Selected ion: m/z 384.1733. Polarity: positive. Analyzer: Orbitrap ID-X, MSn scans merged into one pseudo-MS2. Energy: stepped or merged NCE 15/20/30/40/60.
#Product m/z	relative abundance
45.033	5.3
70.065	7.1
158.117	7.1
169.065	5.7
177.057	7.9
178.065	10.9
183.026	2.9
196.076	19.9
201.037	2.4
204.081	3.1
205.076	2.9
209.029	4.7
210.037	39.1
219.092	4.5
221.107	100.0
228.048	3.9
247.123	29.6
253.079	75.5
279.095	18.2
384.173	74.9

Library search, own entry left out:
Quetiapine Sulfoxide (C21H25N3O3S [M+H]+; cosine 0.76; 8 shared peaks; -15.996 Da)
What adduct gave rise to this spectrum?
[M+H]+
Q: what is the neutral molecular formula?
C21H25N3O2S
Key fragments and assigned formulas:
279.095 C17H15N2S+, 253.079 C15H13N2S+, 247.123 C17H15N2+, 221.107 C15H13N2+, 210.037 C13H8NS+
Proposed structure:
OCCOCCN1CCN(C2=Nc3ccccc3Sc3ccccc32)CC1
What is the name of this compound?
quetiapine
